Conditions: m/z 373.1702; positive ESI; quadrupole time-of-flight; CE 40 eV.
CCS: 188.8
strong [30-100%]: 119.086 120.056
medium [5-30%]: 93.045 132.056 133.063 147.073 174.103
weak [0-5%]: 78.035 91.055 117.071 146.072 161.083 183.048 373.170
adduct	[M+H]+
formula	C19H24N4O2S
rdbe	10
smiles	CCCC(NS(=O)(=O)c1c(C)cc(C)cc1C)c1nnc2ccccn12
name	2,4,6-trimethyl-N-(1-{[1,2,4]triazolo[4,3-a]pyridin-3-yl}butyl)benzene-1-sulfonamide
